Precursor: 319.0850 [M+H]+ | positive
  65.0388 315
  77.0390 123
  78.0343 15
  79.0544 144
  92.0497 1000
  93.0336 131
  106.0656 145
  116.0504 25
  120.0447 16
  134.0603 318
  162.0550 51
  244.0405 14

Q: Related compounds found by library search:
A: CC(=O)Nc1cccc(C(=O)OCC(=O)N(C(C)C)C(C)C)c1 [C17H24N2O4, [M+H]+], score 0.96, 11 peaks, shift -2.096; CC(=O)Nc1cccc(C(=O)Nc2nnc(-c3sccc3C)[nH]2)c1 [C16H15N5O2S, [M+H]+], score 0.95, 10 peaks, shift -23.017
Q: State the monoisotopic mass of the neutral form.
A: 318.0771
Q: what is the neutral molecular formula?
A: C16H15ClN2O3
Q: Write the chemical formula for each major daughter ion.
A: 162.0550 C9H8NO2+; 134.0603 C8H8NO+; 106.0656 C7H8N+; 93.0336 C6H5O+; 92.0497 C6H6N+; 79.0544 C6H7+; 77.0390 C6H5+
Q: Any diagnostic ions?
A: 77.0390 = phenyl
Q: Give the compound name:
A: N-(5-chloro-2-methoxyphenyl)-3-acetamidobenzamide
Q: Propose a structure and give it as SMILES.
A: COc1ccc(Cl)cc1NC(=O)c1cccc(NC(C)=O)c1
Q: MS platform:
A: Bruker timsTOF Pro 2
Q: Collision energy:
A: 60 eV
Q: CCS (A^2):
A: 174.4
